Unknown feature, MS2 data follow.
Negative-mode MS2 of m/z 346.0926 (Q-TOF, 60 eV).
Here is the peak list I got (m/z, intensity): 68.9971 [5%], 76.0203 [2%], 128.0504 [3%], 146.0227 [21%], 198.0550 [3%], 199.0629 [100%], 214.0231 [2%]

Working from [M-H]-: M = 346.0926 + 1.0073 = 347.0999 Da.
Accurate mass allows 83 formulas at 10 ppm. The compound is C16H12F3N5O (+1.4 ppm, 12 rings plus double bonds).
My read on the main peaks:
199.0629 C10H7N4O-, loss of C6H4F3N
146.0227 C6H3F3N-, loss of C10H8N4O
68.9971 CF3-, loss of C15H11N5O
Cleaved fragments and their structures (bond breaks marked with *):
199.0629 *C(=O)Nc1nnc(-c2ccc(C)cc2)[nH]1
146.0227 *c1ccc(C(F)(F)F)nc1
68.9971 *C(F)(F)F
The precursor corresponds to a C16H12F3N5O species with structure Cc1ccc(-c2nnc(NC(=O)c3ccc(C(F)(F)F)nc3)[nH]2)cc1.
